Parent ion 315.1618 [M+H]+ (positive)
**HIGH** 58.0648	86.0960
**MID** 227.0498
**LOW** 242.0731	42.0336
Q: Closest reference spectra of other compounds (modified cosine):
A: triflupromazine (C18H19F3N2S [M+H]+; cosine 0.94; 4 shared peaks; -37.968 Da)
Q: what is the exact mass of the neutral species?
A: 314.1550
Q: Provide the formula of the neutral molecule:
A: C19H23ClN2
Q: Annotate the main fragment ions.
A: 242.0731 C15H13ClN+; 227.0498 C14H10ClN+; 86.0960 C5H12N+; 58.0648 C3H8N+
Q: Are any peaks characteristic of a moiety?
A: 58.0648 = dimethyliminium
Q: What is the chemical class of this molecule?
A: Organoheterocyclic compounds > Benzazepines > Dibenzazepines
Q: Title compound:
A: clomipramine
Q: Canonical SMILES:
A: CN(C)CCCN1c2ccccc2CCc2ccc(Cl)cc21
Q: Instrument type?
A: Orbitrap ID-X
Q: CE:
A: NCE 60%
